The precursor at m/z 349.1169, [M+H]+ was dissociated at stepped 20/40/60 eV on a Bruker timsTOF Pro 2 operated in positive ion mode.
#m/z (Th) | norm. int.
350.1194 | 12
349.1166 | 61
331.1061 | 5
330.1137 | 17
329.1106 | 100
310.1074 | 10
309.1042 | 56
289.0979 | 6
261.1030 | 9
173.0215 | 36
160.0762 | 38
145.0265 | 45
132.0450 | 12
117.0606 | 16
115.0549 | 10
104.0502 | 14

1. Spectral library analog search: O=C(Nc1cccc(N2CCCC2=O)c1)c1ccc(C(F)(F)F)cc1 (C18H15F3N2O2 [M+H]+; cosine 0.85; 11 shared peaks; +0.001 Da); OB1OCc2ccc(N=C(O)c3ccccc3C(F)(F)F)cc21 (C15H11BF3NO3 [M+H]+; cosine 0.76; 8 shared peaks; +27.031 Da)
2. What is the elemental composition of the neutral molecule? C18H15F3N2O2
3. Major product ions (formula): 329.1106 C18H15F2N2O2+, 309.1042 C18H14FN2O2+, 145.0265 C7H4F3+
4. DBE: 11
5. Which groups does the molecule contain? amide, lactam, benzene ring, trifluoromethyl
6. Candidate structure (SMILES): O=C(Nc1cccc(N2CCCC2=O)c1)c1ccccc1C(F)(F)F
